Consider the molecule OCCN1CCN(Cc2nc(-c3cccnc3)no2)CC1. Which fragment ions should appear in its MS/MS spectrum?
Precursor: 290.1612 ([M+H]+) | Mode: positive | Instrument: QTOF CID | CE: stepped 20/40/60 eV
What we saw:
       m/e       Int.        Ion
================================
   70.0654         13     C4H8N+
   97.0760          5    C5H9N2+
   98.0839         21   C5H10N2+
  100.0759         27   C5H10NO+
  128.0948          3
  143.1183        100  C7H15N2O+
  290.1616         25 C14H20N5O2+
Collision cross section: 173.5
